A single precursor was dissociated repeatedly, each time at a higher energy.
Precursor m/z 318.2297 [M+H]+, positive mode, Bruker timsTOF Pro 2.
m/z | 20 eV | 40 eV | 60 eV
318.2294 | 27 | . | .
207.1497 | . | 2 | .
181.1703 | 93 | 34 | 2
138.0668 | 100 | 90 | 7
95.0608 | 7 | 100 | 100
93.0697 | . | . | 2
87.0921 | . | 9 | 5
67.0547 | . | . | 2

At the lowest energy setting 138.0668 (C6H8N3O+) is the base peak; at the highest, 95.0608 (C5H7N2+) is.
1. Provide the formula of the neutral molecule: C17H27N5O
2. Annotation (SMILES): Cn1ccnc1CNC(=O)N1CCN(C2CC3CCC2C3)CC1
